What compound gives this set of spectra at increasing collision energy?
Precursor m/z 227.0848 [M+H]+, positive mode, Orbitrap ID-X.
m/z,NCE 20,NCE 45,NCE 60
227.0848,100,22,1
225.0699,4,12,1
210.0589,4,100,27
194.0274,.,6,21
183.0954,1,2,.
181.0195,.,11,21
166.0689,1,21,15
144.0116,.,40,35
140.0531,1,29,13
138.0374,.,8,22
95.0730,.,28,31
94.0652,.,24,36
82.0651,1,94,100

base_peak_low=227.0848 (C10H15N2O2S+); base_peak_high=82.0651 (C5H8N+)
fragments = 210.0589 C10H12NO2S+; 194.0274 C9H8NO2S+; 181.0195 C8H7NO2S+; 166.0689 C9H12NS+; 144.0116 C5H6NO2S+; 140.0531 C7H10NS+; 138.0374 C7H8NS+; 82.0651 C5H8N+
formula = C10H14N2O2S
smiles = C(=O)(O)c1sc(C2CCNCC2)nc1C
